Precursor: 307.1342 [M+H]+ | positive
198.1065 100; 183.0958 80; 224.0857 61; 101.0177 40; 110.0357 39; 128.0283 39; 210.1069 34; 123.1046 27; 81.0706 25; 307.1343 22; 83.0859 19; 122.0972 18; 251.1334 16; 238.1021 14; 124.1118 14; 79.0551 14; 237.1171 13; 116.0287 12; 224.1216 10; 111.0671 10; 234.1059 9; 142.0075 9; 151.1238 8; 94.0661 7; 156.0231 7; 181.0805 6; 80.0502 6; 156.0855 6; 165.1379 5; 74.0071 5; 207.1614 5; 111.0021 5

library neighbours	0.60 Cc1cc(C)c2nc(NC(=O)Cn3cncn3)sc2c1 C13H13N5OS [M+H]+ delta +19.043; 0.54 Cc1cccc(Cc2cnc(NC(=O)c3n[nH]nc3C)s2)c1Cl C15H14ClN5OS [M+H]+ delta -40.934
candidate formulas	C15H21F3OS (+1.3 ppm), C7H17F3N6O4 (+1.9 ppm), C13H18N6OS (+2.1 ppm), C18H15FN4 (-3.8 ppm), C20H18O3 (+4.3 ppm); 39 CHNOPSFCl formulas within 10 ppm
formula	C13H18N6OS
fragments	224.0857 C10H14N3OS+, 198.1065 C9H16N3S+, 183.0958 C9H15N2S+
rdbe	8
smiles	Cc1n[nH]nc1C(=O)Nc1nnc(CC2CCCCC2)s1
instrument	Bruker timsTOF Pro 2
collision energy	40 eV
ccs	177.7
